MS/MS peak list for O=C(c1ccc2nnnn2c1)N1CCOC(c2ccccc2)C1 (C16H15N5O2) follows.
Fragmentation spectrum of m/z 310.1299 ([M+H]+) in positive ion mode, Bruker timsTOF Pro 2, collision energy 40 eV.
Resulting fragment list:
* m/z 78.034: 98
* m/z 98.060: 729
* m/z 119.024: 106
* m/z 133.077: 68
* m/z 142.054: 68
* m/z 147.091: 67
* m/z 157.077: 146
* m/z 162.092: 76
* m/z 174.103: 630
* m/z 176.082: 86
* m/z 198.103: 999
* m/z 216.113: 87
